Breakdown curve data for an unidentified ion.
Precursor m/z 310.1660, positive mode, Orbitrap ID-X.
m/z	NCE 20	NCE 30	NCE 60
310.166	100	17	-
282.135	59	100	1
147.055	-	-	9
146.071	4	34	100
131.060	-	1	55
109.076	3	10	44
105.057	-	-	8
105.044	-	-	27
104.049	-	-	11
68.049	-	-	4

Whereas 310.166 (C17H20N5O+) is the most intense fragment under gentle conditions, 146.071 (C8H8N3+) prevails under harsh ones.
Adduct	[M+H]+
Formula	C17H19N5O
Smiles	Cc1nn(C)cc1Cc1nc(C2(c3ccncc3)CCC2)no1
